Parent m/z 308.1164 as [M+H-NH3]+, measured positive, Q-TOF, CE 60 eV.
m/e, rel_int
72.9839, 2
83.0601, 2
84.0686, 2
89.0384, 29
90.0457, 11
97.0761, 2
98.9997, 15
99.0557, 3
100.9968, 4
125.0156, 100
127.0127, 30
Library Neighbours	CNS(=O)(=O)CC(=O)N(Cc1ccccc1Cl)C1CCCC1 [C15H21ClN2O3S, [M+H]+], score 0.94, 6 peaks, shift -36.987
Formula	C15H21ClN4O2
Fragments	125.0156 C7H6Cl+, 90.0457 C7H6+, 89.0384 C7H5+
Smiles	NC(=O)NC(=O)CCN1CCN(Cc2ccc(Cl)cc2)CC1
